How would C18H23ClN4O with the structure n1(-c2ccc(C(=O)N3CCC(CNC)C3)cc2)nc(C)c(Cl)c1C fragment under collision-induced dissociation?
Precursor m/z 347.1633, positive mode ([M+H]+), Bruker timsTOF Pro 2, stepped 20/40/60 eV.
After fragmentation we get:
ms2:
- [128.050, 5, "C9H6N+"]
- [129.057, 3, "C9H7N+"]
- [164.027, 14]
- [169.076, 7, "C11H9N2+"]
- [170.084, 6, "C11H10N2+"]
- [203.038, 2, "C11H8ClN2+"]
- [205.053, 12, "C11H10ClN2+"]
- [233.049, 100, "C12H10ClN2O+"]
- [347.164, 39, "C18H24ClN4O+"]
